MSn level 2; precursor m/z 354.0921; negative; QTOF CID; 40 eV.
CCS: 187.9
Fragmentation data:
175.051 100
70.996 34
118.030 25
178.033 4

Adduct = [M-H]-
Formula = C18H17N3O3S
Fragments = 178.033 C9H8NOS-; 175.051 C9H7N2O2-; 118.030 C7H4NO-
Rdbe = 12
Smiles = CNC(=O)c1ccccc1NC(=O)c1sc(-c2ccc(C)o2)nc1C
